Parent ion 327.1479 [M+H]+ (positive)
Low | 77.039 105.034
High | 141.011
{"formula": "C16H23ClN2O3", "fragments": "141.011 C7H6ClO+", "rdbe": "6", "smiles": "CC(C)Oc1ccc(CN2CCOC(C)C2C(N)=O)cc1Cl", "name": "(2R,3S)-4-{[3-chloro-4-(propan-2-yloxy)phenyl]methyl}-2-methylmorpholine-3-carboxamide", "instrument": "Bruker timsTOF Pro 2", "collision_energy": "40 eV", "ccs": "180.9"}
